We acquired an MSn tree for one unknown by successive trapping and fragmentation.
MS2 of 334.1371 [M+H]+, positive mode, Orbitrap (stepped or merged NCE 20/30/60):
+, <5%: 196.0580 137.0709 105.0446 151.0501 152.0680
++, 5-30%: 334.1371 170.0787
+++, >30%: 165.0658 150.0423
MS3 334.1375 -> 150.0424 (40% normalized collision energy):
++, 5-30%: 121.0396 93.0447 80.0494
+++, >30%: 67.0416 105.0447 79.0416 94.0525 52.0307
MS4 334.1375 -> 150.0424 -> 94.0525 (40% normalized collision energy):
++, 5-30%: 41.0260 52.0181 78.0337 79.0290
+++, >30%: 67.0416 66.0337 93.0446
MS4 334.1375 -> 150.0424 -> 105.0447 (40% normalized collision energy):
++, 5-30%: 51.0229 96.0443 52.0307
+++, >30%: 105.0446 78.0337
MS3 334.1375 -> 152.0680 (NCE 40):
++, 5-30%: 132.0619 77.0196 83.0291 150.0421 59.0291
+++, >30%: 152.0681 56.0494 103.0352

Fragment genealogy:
C14H19F3N3O3+ -(C7H13F3NO)-> C7H6N2O2+ -(C2O2)-> C5H6N2+
C14H19F3N3O3+ -(C7H13F3NO)-> C7H6N2O2+ -(CHO2)-> C6H5N2+
C14H19F3N3O3+ -(C8H10N2O3)-> C6H9F3N+
{"formula": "C14H18F3N3O3", "smiles": "COc1ncc(C)cc1NC(=O)N1CCC(O)(C(F)(F)F)CC1"}
